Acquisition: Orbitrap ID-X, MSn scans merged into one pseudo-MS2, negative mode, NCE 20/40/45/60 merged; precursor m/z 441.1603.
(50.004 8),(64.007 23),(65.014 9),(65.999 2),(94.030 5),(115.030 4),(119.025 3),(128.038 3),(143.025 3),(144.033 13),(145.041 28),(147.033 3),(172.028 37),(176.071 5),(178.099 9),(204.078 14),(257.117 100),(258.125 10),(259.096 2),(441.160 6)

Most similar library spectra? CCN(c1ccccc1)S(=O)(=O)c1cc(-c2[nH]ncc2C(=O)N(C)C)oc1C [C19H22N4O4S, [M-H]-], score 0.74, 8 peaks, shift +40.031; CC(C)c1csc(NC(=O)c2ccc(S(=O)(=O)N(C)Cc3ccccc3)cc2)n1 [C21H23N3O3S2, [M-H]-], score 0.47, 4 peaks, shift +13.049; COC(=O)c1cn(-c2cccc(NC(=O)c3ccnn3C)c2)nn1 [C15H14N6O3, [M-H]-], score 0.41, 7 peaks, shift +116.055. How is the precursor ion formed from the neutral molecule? [M-H]-. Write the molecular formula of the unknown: C22H26N4O4S. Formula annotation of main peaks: 258.125 C14H16N3O2-, 204.078 C10H10N3O2-, 172.028 C9H4N2O2-, 145.041 C8H5N2O-, 64.007 C3N2-. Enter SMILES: Cc1ccc(N(C)S(=O)(=O)c2cc(-c3[nH]ncc3C(=O)N3CCCCC3)oc2C)cc1. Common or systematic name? N,2-DIMETHYL-N-(4-METHYLPHENYL)-5-[4-(PIPERIDINE-1-CARBONYL)-1H-PYRAZOL-5-YL]FURAN-3-SULFONAMIDE.
